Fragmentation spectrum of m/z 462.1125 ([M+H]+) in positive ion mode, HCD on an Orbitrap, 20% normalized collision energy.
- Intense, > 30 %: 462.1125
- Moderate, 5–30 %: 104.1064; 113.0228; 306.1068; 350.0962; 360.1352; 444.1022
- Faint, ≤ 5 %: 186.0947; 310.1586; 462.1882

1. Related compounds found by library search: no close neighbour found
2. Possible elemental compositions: C15H18F6N5O3P (+0.2 ppm), C21H20FN3O6S (-1.0 ppm), C16H23N5O7S2 (+2.9 ppm), C25H12FN7O2 (+3.4 ppm), C14H25FN3O9PS (+4.1 ppm); 160 CHNOPSFCl formulas within 5 ppm
3. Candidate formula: C21H20FN3O6S
4. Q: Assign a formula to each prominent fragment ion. 444.1022 C21H19FN3O5S+; 360.1352 C18H19FN3O4+; 350.0962 C19H16N3O2S+; 306.1068 C15H17FN3OS+; 113.0228 C5H5O3+
5. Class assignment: Organoheterocyclic compounds > Quinolines and derivatives > Quinoline carboxylic acids
6. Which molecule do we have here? Prulifloxacin
7. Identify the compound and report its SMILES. Cc1oc(=O)oc1CN1CCN(c2cc3c(cc2F)c(=O)c(C(=O)O)c2n3C(C)S2)CC1
